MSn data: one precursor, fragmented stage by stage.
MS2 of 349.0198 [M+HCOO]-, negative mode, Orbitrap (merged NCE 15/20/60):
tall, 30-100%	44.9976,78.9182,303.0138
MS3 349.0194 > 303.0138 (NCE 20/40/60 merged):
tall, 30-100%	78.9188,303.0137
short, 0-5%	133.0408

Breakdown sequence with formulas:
C15H14BrN2O3- -(CH2O2)-> C14H12BrN2O-
Formula	C14H13BrN2O
Smiles	Cc1ccc(C(=O)NCc2cccnc2)cc1Br
